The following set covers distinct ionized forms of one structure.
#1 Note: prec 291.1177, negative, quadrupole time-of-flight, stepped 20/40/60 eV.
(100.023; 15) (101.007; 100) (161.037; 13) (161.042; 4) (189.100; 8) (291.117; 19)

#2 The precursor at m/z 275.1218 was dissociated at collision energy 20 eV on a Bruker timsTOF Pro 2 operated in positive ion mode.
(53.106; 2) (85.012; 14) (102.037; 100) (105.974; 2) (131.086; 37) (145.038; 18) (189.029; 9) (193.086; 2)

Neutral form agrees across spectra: 292.1250 from 291.1177 as [M-H]-; 292.1251 from 275.1218 as [M+H-H2O]+.
{"formula": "C15H20N2O2S", "fragments": "from the [M+H-H2O]+ precursor, 131.086 C10H11+, 102.037 C4H8NS+, 85.012 C4H5S+", "smiles": "O=C(NC1CCS(=O)C1)NC1Cc2ccccc2C1C"}
